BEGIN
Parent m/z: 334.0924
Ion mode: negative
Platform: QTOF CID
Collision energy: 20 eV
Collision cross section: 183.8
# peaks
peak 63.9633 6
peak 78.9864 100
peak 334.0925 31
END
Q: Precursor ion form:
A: [M-H]-
Q: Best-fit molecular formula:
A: C17H18FNO3S
Q: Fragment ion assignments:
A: 78.9864 CH3O2S-; 63.9633 O2S-
Q: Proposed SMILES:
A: Cc1cccc(C(=O)Nc2ccc(CS(C)(=O)=O)c(F)c2)c1C
